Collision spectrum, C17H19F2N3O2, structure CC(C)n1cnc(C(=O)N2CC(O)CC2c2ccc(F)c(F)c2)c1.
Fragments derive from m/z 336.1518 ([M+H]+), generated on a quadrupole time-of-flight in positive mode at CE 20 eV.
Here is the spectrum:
95.025:41 137.072:906 155.083:61 196.109:999[C9H14N3O2+] 300.131:35[C17H16F2N3+] 301.118:29 318.142:675[C17H18F2N3O+] 336.153:445[C17H20F2N3O2+]
Ion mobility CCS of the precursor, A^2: 175.5
